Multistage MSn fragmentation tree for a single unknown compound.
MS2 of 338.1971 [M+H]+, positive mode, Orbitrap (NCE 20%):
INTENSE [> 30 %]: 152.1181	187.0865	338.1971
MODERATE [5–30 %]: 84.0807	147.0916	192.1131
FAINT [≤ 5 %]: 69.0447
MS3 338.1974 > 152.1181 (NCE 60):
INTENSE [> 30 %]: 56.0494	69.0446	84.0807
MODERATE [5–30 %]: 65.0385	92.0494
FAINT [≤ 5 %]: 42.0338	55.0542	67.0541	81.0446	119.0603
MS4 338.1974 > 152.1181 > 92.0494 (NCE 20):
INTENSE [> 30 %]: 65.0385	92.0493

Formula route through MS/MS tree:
C19H24N5O+ -(C11H10N2O)-> C8H14N3+ -(C2H8N2)-> C6H6N+
FORMULA: C19H23N5O
SMILES: C(=O)(Cn1c(CC)nc2ccccc21)N1CCCCC1c1ncc[nH]1
